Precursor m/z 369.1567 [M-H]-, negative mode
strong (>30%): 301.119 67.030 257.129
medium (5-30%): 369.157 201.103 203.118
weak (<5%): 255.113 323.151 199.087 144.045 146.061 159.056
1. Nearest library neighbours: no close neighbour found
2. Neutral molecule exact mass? 370.1641
3. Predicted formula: C19H22N4O4
4. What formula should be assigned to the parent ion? C19H21N4O4-
5. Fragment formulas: 323.151 C18H19N4O2-, 301.119 C16H17N2O4-, 257.129 C15H17N2O2-, 255.113 C15H15N2O2-, 203.118 C12H15N2O-, 201.103 C12H13N2O-, 67.030 C3H3N2-
6. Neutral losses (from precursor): CH2O2 (formic acid (or H2O + CO)) to 323.151
7. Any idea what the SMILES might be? O=C(CCn1ccnc1)Nc1cccc(C(=O)N2CCCCC2C(=O)O)c1
8. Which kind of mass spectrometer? Orbitrap ID-X
9. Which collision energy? NCE 20/30/60 merged
